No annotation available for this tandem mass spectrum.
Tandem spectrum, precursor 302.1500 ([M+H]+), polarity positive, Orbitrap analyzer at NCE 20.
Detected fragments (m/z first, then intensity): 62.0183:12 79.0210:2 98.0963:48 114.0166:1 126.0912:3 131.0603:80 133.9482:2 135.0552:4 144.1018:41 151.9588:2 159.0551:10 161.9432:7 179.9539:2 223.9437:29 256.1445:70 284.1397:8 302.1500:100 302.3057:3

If [M+H]+ is correct, the neutral compound is 302.1500 - 1.0073 = 301.1427 Da.
5 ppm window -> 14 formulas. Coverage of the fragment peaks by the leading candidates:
C16H19N3O3 +0.3 ppm, 82%
C8H21ClFN7O2 -0.7 ppm, 55%
C9H19N9OS -2.0 ppm, 49%
C9H25ClN5O2P -2.4 ppm, 52%
C10H20N7O2P +3.7 ppm, 55%
Scoring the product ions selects C16H19N3O3 (mass error +0.3 ppm, RDBE 9).
Taking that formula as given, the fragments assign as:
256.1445 C15H18N3O+, loss of formic acid (or H2O + CO) (CH2O2)
159.0551 C9H7N2O+, loss of C7H13NO2
144.1018 C7H14NO2+, loss of C9H6N2O
131.0603 C8H7N2+, loss of C8H13NO3
98.0963 C6H12N+, loss of C10H8N2O3
Parts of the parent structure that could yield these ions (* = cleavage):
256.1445 *C1(C)CCCN(C(=O)Cc2cnn3ccccc23)C1
159.0551 *C(=O)Cc1cnn2ccccc12
144.1018 *N1CCCC(C)(C(=O)O)C1
131.0603 *Cc1cnn2ccccc12
Assigned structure CC1(C(=O)O)CCCN(C(=O)Cc2cnn3ccccc23)C1; molecular formula C16H19N3O3.
